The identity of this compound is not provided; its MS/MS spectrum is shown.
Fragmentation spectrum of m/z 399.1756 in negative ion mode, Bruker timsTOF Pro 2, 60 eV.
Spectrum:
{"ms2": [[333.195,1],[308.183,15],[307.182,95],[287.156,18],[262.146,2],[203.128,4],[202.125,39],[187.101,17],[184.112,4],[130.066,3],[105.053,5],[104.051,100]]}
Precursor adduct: [M-H]-
Formula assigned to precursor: C22H27N2O3S-
Product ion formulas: 307.182 C20H23N2O-, 287.156 C20H19N2-, 202.125 C13H16NO-, 187.101 C12H13NO-, 104.051 C7H6N-
Empirical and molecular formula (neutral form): C22H28N2O3S
Detected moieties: amide; aniline nitrogen; sulfonamide; benzene ring
Structure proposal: CC(C)c1cccc(C(C)C)c1NC(=O)c1ccc(N2CCCS2(=O)=O)cc1
Name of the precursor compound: N-[2,6-bis(propan-2-yl)phenyl]-4-(1,1-dioxo-1lambda6,2-thiazolidin-2-yl)benzamide
